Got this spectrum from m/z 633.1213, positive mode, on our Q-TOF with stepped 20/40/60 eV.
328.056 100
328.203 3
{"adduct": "[2M+Na]+", "formula": "C14H15N3OS2"}
